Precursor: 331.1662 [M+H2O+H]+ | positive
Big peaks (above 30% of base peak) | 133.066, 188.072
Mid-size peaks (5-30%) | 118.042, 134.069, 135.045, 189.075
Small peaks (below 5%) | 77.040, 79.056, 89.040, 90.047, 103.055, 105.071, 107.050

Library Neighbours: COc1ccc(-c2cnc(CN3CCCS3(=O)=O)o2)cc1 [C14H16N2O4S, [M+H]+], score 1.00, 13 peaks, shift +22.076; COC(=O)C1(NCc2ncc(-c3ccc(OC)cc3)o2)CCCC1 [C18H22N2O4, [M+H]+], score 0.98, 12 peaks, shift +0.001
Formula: C18H20N2O3
Fragments: 188.072 C11H10NO2+, 133.066 C9H9O+, 118.042 C8H6O+, 103.055 C8H7+
Rdbe: 10
Smiles: c1(C)cc(=O)n(C)cc1NC(=O)C1CC1c1ccccc1OC
Instrument: Bruker timsTOF Pro 2
Collision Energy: stepped 20/40/60 eV
Ccs: 184.2
